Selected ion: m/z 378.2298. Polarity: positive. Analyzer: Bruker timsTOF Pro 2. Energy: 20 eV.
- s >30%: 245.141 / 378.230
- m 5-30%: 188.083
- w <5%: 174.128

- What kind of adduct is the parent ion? [M+H]+
- Neutral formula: C22H27N5O
- Which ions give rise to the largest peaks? 245.141 C13H17N4O+, 188.083 C10H10N3O+
- What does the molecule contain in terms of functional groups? amide, tertiary amine, benzene ring, pyridine, pyrazole
- Connectivity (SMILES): Cc1nc2c(cc1C(=O)NCC(C)N1CCc3ccccc3C1)c(C)nn2C
